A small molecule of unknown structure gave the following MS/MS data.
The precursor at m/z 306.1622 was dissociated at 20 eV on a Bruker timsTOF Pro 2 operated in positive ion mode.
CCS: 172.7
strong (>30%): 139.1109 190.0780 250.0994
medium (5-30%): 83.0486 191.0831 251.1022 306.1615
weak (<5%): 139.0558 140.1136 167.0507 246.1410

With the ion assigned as [M+H]+, the free molecule has mass 306.1622 - 1.0073 = 305.1549.
Elemental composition C16H20FN3O2 (+3.2 ppm, RDBE 8), picked from 22 formulas within 10 ppm.
Main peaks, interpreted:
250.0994 C12H13FN3O2+, loss of butene (C4H8)
246.1410 C14H17FN3+, loss of C2H4O2
190.0780 C10H9FN3+, loss of C6H12O2
167.0507 C9H8FO2+, loss of C7H13N3
139.0558 C8H8FO+, loss of C8H13N3O
Structural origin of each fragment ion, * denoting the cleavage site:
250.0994 *n1cc(NC(C(=O)OC)c2ccccc2F)cn1
246.1410 *C(Nc1cnn(C(C)(C)C)c1)c1ccccc1F
190.0780 *C(Nc1cnn(*)c1)c1ccccc1F
167.0507 *C(C(=O)OC)c1ccccc1F
These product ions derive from c1nn(C(C)(C)C)cc1NC(C(=O)OC)c1ccccc1F, molecular formula C16H20FN3O2.
